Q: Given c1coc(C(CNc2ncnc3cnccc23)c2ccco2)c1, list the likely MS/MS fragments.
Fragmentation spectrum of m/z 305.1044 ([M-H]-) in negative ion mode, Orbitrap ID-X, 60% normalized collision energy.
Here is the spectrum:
119.0495 100
145.0511 93
91.0546 39
118.0404 27
65.0390 24
147.0443 14
101.0390 11
67.0183 11
